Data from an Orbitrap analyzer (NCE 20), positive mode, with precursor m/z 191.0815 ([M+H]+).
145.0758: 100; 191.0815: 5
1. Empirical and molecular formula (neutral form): C10H10N2O2
2. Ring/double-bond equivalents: 7
3. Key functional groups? carboxylic acid, benzene ring, pyrazole
4. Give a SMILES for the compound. Cn1nc(CC(=O)O)c2ccccc21
5. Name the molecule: 2-(1-methyl-1H-indazol-3-yl)acetic acid
